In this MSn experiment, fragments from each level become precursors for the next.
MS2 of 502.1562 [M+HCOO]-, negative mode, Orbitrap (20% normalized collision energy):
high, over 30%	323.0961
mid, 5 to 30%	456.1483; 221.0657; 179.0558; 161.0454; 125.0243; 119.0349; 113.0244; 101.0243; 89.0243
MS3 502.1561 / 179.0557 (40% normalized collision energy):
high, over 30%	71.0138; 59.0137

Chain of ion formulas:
C21H28NO13-, minus C15H17NO7 gives C6H11O6-
FORMULA: C20H27NO11
NP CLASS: Amino acids and Peptides; Amino acid glycosides
SMILES: N#CC(OC1OC(COC2OC(CO)C(O)C(O)C2O)C(O)C(O)C1O)c1ccccc1
REPORTED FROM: Prunus armeniaca, Prunus persica, Prunus domestica, Prunus sibirica and others
